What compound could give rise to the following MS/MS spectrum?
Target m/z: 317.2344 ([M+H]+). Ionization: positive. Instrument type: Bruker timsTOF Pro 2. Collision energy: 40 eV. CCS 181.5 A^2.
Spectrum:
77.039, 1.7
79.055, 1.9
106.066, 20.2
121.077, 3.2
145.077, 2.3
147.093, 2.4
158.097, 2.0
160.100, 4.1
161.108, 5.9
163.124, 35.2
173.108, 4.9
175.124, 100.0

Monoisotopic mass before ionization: 316.2263
Dominant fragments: 175.124 C11H15N2+, 173.108 C11H13N2+, 163.124 C10H15N2+, 161.108 C10H13N2+, 160.100 C10H12N2+, 121.077 C7H9N2+, 106.066 C7H8N+
Any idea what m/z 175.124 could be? C11H15N2+
Give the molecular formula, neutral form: C18H28N4O
Enter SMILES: C=CCC(CC)NC(=O)NCc1ccc(C)nc1N1CCCC1
Common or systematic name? 3-(hex-5-en-3-yl)-1-{[6-methyl-2-(pyrrolidin-1-yl)pyridin-3-yl]methyl}urea
